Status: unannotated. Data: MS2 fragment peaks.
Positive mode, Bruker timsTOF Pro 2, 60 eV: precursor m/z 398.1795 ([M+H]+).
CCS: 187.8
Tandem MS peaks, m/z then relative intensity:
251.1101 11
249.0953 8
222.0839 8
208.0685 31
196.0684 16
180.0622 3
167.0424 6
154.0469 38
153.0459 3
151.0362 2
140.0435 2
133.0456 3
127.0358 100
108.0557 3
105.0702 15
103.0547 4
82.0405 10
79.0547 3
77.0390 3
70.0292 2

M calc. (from [M+H]+): 398.1795 - 1.0073 = 397.1722 Da
Formula: C21H21F2N5O, +2.0 ppm, RDBE 13 (one of 92 candidates at 10 ppm).
Key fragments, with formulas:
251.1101 C12H13F2N4+, loss of C9H9NO
249.0953 C12H11F2N4+, loss of C9H11NO
222.0839 C11H10F2N3+, loss of C10H12N2O
208.0685 C10H8F2N3+, loss of C11H14N2O
196.0684 C9H8F2N3+, loss of C12H14N2O
127.0358 C7H5F2+, loss of C14H17N5O
105.0702 C8H9+, loss of C13H13F2N5O
103.0547 C8H7+, loss of C13H15F2N5O
82.0405 C3H4N3+, loss of C18H18F2N2O
Thus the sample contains 3-[(2,3-difluorophenyl)methyl]-N-(2-phenylethyl)-5H,6H,7H,8H-[1,2,4]triazolo[4,3-a]pyrazine-7-carboxamide (C21H21F2N5O), drawn as O=C(NCCc1ccccc1)N1CCn2c(Cc3cccc(F)c3F)nnc2C1.
